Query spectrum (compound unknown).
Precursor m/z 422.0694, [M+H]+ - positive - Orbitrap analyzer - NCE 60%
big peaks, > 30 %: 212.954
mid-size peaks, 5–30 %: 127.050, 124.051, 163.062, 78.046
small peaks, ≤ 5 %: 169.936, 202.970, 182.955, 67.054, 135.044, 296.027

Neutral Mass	421.0637
Fragments	212.954 C8H6BrO2+; 163.062 C9H9NO2+; 127.050 C5H7N2O2+; 78.046 C6H6+
Diagnostic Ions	135.044 = methylenedioxybenzyl or methoxybenzoyl
Formula	C18H20BrN3O4
Rdbe	10
Groups	amide, methoxy, benzene ring, piperidine, pyrimidine, aryl bromide
Smiles	COc1cnc(OC2CCN(C(=O)c3cc(OC)ccc3Br)CC2)nc1
